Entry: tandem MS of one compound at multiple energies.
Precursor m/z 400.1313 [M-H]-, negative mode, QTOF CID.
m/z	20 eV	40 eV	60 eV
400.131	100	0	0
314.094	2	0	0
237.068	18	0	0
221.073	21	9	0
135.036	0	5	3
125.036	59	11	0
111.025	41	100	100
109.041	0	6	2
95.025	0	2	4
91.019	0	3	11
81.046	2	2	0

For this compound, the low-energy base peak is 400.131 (C20H19FN3O5-) and the high-energy base peak is 111.025 (C6H4FO-).
formula: C20H20FN3O5
name: N-[4-(3,4-dimethoxyphenyl)-1,2,5-oxadiazol-3-yl]-2-(4-fluorophenoxy)butanamide
smiles: O=C(Nc1nonc1-c1ccc(OC)c(OC)c1)C(CC)Oc1ccc(F)cc1
